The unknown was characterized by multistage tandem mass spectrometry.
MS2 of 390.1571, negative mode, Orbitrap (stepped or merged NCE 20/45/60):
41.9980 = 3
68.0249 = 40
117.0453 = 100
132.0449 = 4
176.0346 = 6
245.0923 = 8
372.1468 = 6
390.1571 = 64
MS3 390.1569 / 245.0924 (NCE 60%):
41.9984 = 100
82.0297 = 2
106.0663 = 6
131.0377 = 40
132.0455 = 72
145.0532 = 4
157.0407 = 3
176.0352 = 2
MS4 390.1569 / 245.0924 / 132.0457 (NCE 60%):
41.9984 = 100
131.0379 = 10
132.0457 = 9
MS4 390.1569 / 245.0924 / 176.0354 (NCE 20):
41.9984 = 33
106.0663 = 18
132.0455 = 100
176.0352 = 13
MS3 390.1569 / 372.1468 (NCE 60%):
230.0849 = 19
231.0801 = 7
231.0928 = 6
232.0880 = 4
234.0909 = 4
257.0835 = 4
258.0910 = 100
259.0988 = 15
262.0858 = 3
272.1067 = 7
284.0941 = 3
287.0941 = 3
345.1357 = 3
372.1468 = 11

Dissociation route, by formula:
C21H20N5O3-, minus C8H7N3 gives C13H13N2O3-, minus C5H7NO2 gives C8H6NO-
C21H20N5O3-, minus H2O gives C21H18N5O2-
Which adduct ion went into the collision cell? [M-H]-. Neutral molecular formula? C21H21N5O3. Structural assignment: Cc1c(NC(=O)c2ccc(-n3cnnc3)cc2)cccc1C(=O)N1CCOCC1.
